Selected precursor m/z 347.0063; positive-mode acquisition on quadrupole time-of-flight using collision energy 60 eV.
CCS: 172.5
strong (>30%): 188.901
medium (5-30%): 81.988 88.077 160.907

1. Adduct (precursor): [M+H]+
2. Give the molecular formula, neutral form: C12H15BrN2O3S
3. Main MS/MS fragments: 188.901 C5H2BrOS+; 160.907 C4H2BrS+; 81.988 C4H2S+
4. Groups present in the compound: amide, morpholine, thiophene, aryl bromide
5. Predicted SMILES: O=C(NCCC(=O)N1CCOCC1)c1csc(Br)c1
